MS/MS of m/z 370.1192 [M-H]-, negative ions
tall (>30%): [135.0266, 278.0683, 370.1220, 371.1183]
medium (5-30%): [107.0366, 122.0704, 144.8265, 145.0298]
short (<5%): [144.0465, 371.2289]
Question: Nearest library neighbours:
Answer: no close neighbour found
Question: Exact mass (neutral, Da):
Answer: 371.1270
Question: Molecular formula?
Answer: C22H17N3O3
Question: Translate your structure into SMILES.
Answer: O=C(Nc1cccc(OCc2ccccn2)c1)c1c[nH]c(=O)c2ccccc12
Question: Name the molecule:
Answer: 1-oxo-N-{3-[(pyridin-2-yl)methoxy]phenyl}-1,2-dihydroisoquinoline-4-carboxamide
Question: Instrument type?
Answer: Bruker timsTOF Pro 2
Question: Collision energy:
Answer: 20/40/60 eV combined
Question: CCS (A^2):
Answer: 201.4
